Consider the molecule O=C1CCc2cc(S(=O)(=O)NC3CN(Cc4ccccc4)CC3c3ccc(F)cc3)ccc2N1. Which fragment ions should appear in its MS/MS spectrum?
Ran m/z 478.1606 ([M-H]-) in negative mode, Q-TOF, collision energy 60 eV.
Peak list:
(79.981;6), (133.041;6), (146.062;100), (160.066;8), (161.073;56)
(162.056;3), (210.024;67), (225.035;81), (254.098;5), (278.061;3)
(345.073;16)
Collision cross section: 216.9
